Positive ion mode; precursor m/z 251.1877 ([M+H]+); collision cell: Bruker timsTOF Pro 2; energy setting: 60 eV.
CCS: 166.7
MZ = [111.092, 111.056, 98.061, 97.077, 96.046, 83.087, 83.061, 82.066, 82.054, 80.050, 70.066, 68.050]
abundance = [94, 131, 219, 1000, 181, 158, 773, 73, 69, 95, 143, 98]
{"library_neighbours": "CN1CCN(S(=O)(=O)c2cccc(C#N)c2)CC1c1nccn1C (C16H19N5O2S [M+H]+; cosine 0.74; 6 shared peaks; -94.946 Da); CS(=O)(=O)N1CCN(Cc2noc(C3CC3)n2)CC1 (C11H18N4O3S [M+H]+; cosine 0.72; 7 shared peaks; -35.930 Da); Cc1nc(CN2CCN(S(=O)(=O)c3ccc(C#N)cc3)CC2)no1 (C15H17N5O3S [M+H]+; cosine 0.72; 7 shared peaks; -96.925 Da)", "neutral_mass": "250.1794", "formula": "C13H22N4O", "fragments": "98.061 C5H8NO+; 96.046 C5H6NO+; 83.087 C6H11+; 70.066 C4H8N+; 68.050 C4H6N+", "smiles": "Cc1c(C(=O)NCCC2(C)CCCC2)nnn1C", "name": "1,5-dimethyl-N-[2-(1-methylcyclopentyl)ethyl]-1H-1,2,3-triazole-4-carboxamide"}
